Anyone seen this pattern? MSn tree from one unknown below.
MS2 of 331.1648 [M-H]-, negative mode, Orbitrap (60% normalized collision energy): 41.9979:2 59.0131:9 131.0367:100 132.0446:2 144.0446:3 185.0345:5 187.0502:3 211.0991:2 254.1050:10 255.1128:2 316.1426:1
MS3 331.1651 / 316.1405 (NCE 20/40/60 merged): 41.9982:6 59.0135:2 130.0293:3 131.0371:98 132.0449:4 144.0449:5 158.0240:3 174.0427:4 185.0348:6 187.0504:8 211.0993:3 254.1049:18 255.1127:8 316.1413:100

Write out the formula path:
C18H23N2O4-, minus CH3 gives C17H20N2O4-
{"formula": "C18H24N2O4", "smiles": "COc1ccc2cc(C(=O)NCC3(OCCO)CCCC3)[nH]c2c1"}
